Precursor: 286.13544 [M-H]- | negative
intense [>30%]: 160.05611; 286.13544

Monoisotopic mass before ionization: 287.1434. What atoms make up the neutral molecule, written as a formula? C16H18FN3O. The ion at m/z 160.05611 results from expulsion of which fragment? C6H10N2O. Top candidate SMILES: O=C(NCC(N)C1CC1)c1c[nH]cc1-c1ccc(F)cc1. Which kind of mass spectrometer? Orbitrap ID-X. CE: 20% (normalized).
